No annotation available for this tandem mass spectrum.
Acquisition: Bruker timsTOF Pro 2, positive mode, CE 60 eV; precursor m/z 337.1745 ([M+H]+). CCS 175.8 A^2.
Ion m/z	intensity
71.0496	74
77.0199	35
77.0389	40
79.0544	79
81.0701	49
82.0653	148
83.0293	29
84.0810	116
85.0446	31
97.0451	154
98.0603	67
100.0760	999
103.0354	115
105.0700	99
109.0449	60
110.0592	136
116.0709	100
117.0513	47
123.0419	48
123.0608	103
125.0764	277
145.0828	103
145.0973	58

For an [M+H]+ ion, the uncharged species has mass 337.1745 - 1.0073 = 336.1672 Da.
Taking C15H23F3N2O3 from the 42 candidates at 10 ppm (+3.4 ppm error, RDBE 4).
Fragment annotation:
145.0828 C8H11F2+, loss of C7H13FN2O3
125.0764 C8H10F+, loss of C7H14F2N2O3
123.0608 C8H8F+, loss of C7H16F2N2O3
110.0592 C6H8NO+, loss of C9H16F3NO2
103.0354 C5H5F2+, loss of C10H19FN2O3
100.0760 C5H10NO+, loss of C10H14F3NO2
97.0451 C6H6F+, loss of C9H18F2N2O3
84.0810 C5H10N+, loss of C10H14F3NO3; tetrahydropyridinium (piperidine type)
82.0653 C5H8N+, loss of C10H16F3NO3
Confirmed: NC(=O)C1(O)CCCN(C(=O)CC2CCC(C(F)(F)F)CC2)C1 (C15H23F3N2O3).
